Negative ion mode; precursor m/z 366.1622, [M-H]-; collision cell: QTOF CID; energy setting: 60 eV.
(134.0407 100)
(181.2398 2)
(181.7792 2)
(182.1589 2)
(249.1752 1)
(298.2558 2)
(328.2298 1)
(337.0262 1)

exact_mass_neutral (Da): 367.1696
Molecular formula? C21H22FN3O2
Formula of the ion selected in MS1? C21H21FN3O2-
Major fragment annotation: 134.0407 C8H5FN-
Assigned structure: O=C(NCCc1c[nH]c2cc(F)ccc12)c1ccc(N2CCOCC2)cc1
Name: N-[2-(6-fluoro-1H-indol-3-yl)ethyl]-4-(morpholin-4-yl)benzamide
